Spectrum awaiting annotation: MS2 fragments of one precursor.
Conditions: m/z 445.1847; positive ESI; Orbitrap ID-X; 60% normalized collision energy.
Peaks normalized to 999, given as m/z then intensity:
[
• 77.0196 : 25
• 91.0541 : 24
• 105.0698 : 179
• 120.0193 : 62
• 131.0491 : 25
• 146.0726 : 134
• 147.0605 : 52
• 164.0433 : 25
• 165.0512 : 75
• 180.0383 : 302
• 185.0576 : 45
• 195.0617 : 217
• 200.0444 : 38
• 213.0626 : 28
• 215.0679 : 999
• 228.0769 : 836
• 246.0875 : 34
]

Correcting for [M+H]+, the parent compound comes out at 445.1847 - 1.0073 = 444.1774 Da.
Of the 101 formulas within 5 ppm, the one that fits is C23H23F3N4O2 (+0.3 ppm, RDBE 13).
Given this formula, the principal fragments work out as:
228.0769 C12H10N3O2+, loss of C11H14F3N
215.0679 C11H10F3O+, loss of C12H14N4O
195.0617 C11H9F2O+, loss of C12H15FN4O
185.0576 C10H8F3+, loss of C13H16N4O2
165.0512 C10H7F2+, loss of C13H17FN4O2
120.0193 C5H2N3O+, loss of C18H22F3NO
105.0698 C8H9+, loss of C15H15F3N4O2
ID: COc1ccc(C2CC(C(F)(F)F)n3ncc(C(=O)NCCc4ccccc4)c3N2)cc1  FORMULA: C23H23F3N4O2
